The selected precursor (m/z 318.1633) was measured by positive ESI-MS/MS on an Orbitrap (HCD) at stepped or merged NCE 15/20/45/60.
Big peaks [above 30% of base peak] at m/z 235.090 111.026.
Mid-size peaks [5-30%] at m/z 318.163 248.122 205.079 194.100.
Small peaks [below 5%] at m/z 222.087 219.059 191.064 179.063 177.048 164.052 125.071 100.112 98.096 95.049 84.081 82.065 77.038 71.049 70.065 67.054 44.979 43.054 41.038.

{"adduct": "[M+H]+", "neutral_mass": "317.1562", "precursor_ion": "C17H24N3OS+", "fragments": "248.122 C13H18N3S+, 194.100 C11H16NS+, 111.026 C6H7S+", "formula": "C17H23N3OS", "rdbe": "8", "groups": "tertiary amine; piperidine; thiophene; pyrimidine", "smiles": "CCc1cnc(OC2CCN(Cc3sccc3C)CC2)nc1"}
